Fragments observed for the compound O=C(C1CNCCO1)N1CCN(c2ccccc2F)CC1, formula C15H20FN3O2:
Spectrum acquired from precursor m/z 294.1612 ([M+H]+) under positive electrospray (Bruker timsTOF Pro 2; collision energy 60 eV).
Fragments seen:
mz_array = np.array([86.061, 91.055, 95.031, 109.046, 110.041, 117.058, 118.064, 122.041, 124.058, 136.056, 138.072, 181.114])
intensity_array = np.array([67, 27, 8, 10, 9, 20, 10, 38, 7, 13, 100, 7])
label = ["C4H8NO+", "", "C6H4F+", "C7H6F+", "C6H5FN+", "", "C8H8N+", "C7H5FN+", "C7H7FN+", "C8H7FN+", "C8H9FN+", "C10H14FN2+"]
CCS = 172.4
